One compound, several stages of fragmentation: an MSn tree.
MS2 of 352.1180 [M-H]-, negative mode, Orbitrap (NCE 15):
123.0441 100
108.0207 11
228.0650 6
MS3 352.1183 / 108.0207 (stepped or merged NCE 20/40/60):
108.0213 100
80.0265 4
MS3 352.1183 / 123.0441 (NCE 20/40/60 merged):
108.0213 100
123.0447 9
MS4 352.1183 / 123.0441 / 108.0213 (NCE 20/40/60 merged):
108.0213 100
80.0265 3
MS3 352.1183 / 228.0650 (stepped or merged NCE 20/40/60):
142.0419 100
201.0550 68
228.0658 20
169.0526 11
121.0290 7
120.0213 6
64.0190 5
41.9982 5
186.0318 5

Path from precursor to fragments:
C20H18NO5-, minus C14H14NO3 gives C6H4O2-
C20H18NO5-, minus C7H8O2 gives C13H10NO3-
1. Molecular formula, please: C20H19NO5
2. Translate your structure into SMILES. COC(=O)c1ccc(C(=O)NCC#CCOc2ccccc2OC)cc1
